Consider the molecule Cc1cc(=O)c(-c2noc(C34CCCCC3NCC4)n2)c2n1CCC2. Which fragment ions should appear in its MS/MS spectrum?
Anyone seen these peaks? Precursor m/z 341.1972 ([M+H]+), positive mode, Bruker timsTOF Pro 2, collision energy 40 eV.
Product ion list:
  (95.086) 3
  (124.112) 33
  (175.087) 10
  (190.098) 100
  (216.077) 6
  (341.197) 10
